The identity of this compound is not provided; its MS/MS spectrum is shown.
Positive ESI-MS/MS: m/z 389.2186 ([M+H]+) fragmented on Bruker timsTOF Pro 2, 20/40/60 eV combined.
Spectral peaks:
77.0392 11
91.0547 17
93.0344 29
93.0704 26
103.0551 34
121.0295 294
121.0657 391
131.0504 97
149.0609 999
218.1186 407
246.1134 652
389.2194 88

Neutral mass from [M+H]+: 389.2186 - 1.0073 = 388.2113 Da.
The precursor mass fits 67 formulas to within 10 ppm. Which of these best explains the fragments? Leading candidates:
C20H28N4O4 +0.7 ppm, 100%
C13H28N10O2S -1.1 ppm, 100%
C18H30F2N4OS +1.2 ppm, 100%
C10H26F2N10O4 +1.7 ppm, 99%
C17H29FN4O5 -2.3 ppm, 100%
Rather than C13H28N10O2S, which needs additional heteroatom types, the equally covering C20H28N4O4 is selected (+0.7 ppm, RDBE 9).
Product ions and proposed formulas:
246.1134 C14H16NO3+, loss of C6H13N3O
218.1186 C13H16NO2+, loss of C7H13N3O2
149.0609 C9H9O2+, loss of C11H20N4O2
131.0504 C9H7O+, loss of C11H22N4O3
121.0657 C8H9O+, loss of C12H20N4O3
121.0295 C7H5O2+, loss of C13H24N4O2
103.0551 C8H7+, loss of C12H22N4O4
Here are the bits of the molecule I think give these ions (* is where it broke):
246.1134 *C(=O)C1CCCN1C(=O)c1ccccc1OCC
218.1186 *C1CCCN1C(=O)c1ccccc1OCC
149.0609 *C(=O)c1ccccc1OCC
121.0657 *c1ccccc1OCC
Structure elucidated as CCOc1ccccc1C(=O)N1CCCC1C(=O)N1CCN(CC(N)=O)CC1; its formula is C20H28N4O4.
